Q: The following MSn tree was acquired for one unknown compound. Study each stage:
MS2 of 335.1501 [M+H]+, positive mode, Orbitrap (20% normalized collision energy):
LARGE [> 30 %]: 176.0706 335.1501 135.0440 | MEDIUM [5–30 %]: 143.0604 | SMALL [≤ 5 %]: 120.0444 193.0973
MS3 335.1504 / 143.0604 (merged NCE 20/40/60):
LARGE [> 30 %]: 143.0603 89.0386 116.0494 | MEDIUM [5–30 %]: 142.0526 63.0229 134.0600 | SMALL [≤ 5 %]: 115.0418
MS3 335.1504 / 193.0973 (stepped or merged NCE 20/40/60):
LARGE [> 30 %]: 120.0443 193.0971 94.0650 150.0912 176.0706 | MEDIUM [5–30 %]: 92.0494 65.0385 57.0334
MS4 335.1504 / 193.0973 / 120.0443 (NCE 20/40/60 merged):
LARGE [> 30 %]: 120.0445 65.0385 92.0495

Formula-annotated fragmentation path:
C19H19N4O2+, minus C10H12N2O2 gives C9H7N2+
C19H19N4O2+, minus C9H6N2 gives C10H13N2O2+, minus C3H7NO gives C7H6NO+
Question: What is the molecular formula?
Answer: C19H18N4O2
Question: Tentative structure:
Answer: CCC(=O)Nc1ccc(C(=O)NN=Cc2c[nH]c3ccccc23)cc1
